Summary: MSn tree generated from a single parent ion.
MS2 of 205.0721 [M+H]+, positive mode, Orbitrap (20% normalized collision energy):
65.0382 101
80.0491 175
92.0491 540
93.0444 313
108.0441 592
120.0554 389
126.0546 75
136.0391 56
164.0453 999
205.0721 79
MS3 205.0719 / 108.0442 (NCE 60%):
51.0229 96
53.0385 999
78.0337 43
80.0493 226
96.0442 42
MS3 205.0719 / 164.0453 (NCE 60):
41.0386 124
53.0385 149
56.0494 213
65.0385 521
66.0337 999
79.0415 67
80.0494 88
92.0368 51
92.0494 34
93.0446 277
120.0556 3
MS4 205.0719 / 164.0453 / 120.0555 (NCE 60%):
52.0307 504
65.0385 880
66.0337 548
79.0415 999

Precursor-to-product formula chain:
C9H9N4O2+, minus C2H3N gives C7H6N3O2+, minus CO2 gives C6H6N3+
formula: C9H8N4O2
smiles: Cc1nn(-c2cccnc2)nc1C(=O)O
